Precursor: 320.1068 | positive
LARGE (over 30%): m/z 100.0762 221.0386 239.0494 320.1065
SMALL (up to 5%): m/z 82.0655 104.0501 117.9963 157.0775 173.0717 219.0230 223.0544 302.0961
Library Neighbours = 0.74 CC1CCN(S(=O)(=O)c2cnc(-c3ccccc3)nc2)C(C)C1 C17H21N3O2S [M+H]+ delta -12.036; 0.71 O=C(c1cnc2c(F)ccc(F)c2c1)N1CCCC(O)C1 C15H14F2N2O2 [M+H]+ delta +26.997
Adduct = [M+H]+
Neutral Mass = 319.0991
Formula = C15H17N3O3S
Precursor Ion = C15H18N3O3S+
Fragments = 221.0386 C10H9N2O2S+; 157.0775 C10H9N2+; 100.0762 C5H10NO+
Smiles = O=S(=O)(c1cnc(-c2ccccc2)nc1)N1CCCC1CO
Name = [(2S)-1-[(2-phenylpyrimidin-5-yl)sulfonyl]pyrrolidin-2-yl]methanol
Instrument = Bruker timsTOF Pro 2
Collision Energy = 20 eV
Ccs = 173.7
